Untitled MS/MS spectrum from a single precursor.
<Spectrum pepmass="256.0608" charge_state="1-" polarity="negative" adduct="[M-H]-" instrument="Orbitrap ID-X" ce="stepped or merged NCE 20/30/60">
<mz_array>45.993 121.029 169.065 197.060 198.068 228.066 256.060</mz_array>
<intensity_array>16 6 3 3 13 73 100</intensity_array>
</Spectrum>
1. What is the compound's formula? C14H11NO4
2. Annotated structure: c1ccccc1Cc1cc(C=O)c(O)c([N+](=O)[O-])c1
3. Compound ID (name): 5-benzyl-2-hydroxy-3-nitrobenzaldehyde
